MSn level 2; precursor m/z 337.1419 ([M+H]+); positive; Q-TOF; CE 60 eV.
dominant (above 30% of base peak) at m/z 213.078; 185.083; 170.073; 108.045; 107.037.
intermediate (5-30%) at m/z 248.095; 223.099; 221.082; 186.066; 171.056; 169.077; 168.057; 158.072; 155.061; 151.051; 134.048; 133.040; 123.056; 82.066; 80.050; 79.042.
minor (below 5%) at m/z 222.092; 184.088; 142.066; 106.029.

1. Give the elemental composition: C17H16N6O2
2. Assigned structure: Cn1cc(C(N)=O)cc1C(=O)Nc1ccc(Nc2ncccn2)cc1
